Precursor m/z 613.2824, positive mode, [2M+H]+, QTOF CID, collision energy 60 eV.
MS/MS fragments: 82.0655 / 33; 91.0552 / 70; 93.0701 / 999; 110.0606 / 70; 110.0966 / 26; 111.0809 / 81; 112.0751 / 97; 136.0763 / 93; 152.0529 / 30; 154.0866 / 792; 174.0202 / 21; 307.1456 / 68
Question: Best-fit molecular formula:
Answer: C16H19FN2O3
Question: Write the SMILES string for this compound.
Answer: Cc1cccc(NC(=O)C(=O)N2C3CCC2CC(O)C3)c1F
